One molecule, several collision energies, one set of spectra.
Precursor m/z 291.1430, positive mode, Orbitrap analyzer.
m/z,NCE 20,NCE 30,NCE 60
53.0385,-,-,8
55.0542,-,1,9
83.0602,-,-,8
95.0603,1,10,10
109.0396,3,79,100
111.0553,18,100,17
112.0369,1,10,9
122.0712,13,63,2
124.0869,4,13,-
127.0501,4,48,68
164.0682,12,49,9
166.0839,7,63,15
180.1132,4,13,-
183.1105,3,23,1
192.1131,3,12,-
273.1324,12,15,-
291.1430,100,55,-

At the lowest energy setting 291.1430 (C12H18F3N4O+) is the base peak; at the highest, 109.0396 (C5H5N2O+) is.
Adduct: [M+H]+
Fragments: 273.1324 C12H16F3N4+; 192.1131 C10H14N3O+; 183.1105 C7H14F3N2+; 180.1132 C9H14N3O+; 166.0839 C7H11F3N+; 164.0682 C7H9F3N+; 124.0869 C6H10N3+; 122.0712 C6H8N3+
Formula: C12H17F3N4O
Smiles: N(CC1CCN(CC(F)(F)F)C1)C(=O)c1cc(C)[nH]n1
Name: 3-methyl-N-{[1-(2,2,2-trifluoroethyl)pyrrolidin-3-yl]methyl}-1H-pyrazole-5-carboxamide
